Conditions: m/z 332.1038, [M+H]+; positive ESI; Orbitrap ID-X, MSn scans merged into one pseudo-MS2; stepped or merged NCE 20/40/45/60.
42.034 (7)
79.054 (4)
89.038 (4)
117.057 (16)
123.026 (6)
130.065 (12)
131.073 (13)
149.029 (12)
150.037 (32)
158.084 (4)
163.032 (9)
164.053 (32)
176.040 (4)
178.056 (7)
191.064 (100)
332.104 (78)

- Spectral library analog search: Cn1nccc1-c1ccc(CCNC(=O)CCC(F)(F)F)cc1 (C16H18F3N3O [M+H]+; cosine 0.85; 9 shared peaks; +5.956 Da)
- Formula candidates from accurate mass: C14H16F3N3OS (-0.3 ppm), C12H13N9OS (+0.4 ppm), C12H18F4NO3P (+1.5 ppm), C12H23Cl2NO5 (+3.6 ppm), C17H10FN7 (-5.0 ppm); 36 CHNOPSFCl formulas within 5 ppm
- Top-ranked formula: C14H16F3N3OS
- Which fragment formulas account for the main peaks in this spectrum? 191.064 C10H11N2S+, 164.053 C9H10NS+, 150.037 C8H8NS+
- Identify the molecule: 4,4,4-trifluoro-N-{2-[5-(1-methyl-1H-pyrazol-4-yl)thiophen-2-yl]ethyl}butanamide
- Connectivity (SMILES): C(F)(F)(F)CCC(=O)NCCc1ccc(-c2cnn(C)c2)s1
